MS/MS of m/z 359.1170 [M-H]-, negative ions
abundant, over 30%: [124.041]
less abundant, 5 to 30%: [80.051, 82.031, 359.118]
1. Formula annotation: C19H21ClN2O3
2. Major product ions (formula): 124.041 C6H6NO2-; 82.031 C4H4NO-; 80.051 C5H6N-
3. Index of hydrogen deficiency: 10
4. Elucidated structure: Cc1cc(O)cc(=O)n1CCC(=O)NC(c1ccc(Cl)cc1)C1CC1
5. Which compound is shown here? N-[(4-chlorophenyl)(cyclopropyl)methyl]-3-(4-hydroxy-6-methyl-2-oxo-1,2-dihydropyridin-1-yl)propanamide
6. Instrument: Bruker timsTOF Pro 2
7. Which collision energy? stepped 20/40/60 eV
8. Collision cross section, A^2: 189.8
